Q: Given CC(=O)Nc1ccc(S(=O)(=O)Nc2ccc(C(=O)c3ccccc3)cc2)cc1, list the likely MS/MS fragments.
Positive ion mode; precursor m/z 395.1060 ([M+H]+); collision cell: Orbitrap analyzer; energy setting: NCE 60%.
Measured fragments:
m/z 92.0491, intensità 24 <C6H6N+>
m/z 95.0487, intensità 20
m/z 105.0331, intensità 100 <C7H5O+>
m/z 108.0439, intensità 38
m/z 119.0361, intensità 23 <C7H5NO+>
m/z 120.0440, intensità 31 <C7H6NO+>
m/z 134.0597, intensità 16 <C8H8NO+>
m/z 198.0911, intensità 16 <C13H12NO+>
